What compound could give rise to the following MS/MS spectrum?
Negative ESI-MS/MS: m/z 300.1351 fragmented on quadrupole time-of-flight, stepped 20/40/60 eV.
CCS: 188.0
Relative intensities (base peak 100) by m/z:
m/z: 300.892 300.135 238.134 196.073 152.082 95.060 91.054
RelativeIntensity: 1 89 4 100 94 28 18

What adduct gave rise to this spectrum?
[M-H]-
Provide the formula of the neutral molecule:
C16H19N3O3
Any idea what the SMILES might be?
Cc1cc(C(=O)N(CCc2ccccc2)CC(=O)O)nn1C
